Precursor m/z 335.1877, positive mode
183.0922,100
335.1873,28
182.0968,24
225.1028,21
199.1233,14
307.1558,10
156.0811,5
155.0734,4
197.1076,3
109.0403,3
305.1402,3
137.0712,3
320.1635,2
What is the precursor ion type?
[M+H]+
Monoisotopic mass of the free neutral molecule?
334.1794
Possible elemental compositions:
C17H31FOS2 (+1.2 ppm), C20H22N4O (+3.2 ppm), C16H27FO6 (+3.8 ppm); 30 CHNOPSFCl formulas within 10 ppm
Best-fit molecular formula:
C20H22N4O
Propose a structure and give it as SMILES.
Cc1cc(C(=O)NC(C)c2ccc(-c3ccncc3)cc2)n(CC)n1
MS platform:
Bruker timsTOF Pro 2
Energy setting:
40 eV
Collision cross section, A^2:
200.2
